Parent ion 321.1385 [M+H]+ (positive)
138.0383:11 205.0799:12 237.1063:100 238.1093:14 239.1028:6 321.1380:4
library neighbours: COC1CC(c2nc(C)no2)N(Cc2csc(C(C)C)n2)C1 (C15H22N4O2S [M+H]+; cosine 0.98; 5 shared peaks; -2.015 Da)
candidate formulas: C11H23ClF2N2O4 (-0.7 ppm), C13H14F2N8 (+0.9 ppm), C15H20N4O2S (+1.6 ppm), C12H24ClF3N2S (+3.6 ppm), C11H20N4O7 (-6.2 ppm); 47 CHNOPSFCl formulas within 10 ppm
formula: C15H20N4O2S
precursor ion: C15H21N4O2S+
fragments: 237.1063 C12H17N2OS+, 205.0799 C11H13N2S+, 138.0383 C7H8NS+
groups: methoxy; tertiary amine; pyrrolidine; thiazole
smiles: COC1CC(c2nc(C)no2)N(Cc2csc(C3CC3)n2)C1
instrument: Bruker timsTOF Pro 2
collision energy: 20 eV
ccs: 172.5
